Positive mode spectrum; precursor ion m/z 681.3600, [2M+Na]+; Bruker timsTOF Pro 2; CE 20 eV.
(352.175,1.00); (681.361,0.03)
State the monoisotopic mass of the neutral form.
329.1852
Empirical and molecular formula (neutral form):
C17H23N5O2
Parent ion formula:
C34H46N10NaO4+
Fragmentation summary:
352.175 C17H23N5NaO2+
